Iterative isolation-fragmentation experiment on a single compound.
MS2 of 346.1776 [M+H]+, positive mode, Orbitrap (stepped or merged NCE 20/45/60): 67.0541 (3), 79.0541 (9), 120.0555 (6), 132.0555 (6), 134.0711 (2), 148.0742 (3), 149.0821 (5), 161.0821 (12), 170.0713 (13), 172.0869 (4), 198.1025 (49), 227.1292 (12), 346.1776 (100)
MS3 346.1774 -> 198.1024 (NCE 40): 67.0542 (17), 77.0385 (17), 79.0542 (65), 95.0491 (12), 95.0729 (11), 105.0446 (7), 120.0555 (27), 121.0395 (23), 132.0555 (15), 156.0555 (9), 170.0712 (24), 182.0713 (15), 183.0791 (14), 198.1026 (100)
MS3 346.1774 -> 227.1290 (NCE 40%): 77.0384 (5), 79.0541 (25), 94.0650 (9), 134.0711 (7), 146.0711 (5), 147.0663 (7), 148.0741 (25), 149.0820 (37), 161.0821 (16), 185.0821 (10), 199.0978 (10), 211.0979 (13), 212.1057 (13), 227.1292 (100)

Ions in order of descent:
C19H20N7+ -(C7H8N4)-> C12H12N3+
C19H20N7+ -(C6H5N3)-> C13H15N4+
formula: C19H19N7
smiles: Cn1c(N2CCC3CN(c4ccc(C#N)cn4)CC32)nc2cccnc21
